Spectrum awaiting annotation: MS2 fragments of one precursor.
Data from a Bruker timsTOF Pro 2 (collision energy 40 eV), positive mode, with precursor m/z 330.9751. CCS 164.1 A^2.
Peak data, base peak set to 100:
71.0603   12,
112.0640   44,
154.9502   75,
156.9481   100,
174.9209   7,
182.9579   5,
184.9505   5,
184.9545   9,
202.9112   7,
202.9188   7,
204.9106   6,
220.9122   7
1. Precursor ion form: [M+H]+
2. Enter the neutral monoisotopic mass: 329.9674
3. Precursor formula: C11H12BrN2O3S+
4. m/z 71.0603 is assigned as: C3H7N2+
5. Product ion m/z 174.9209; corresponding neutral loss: C6H8N2O3
6. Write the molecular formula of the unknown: C11H11BrN2O3S
7. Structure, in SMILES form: CCc1noc(CS(=O)(=O)c2ccc(Br)cc2)n1
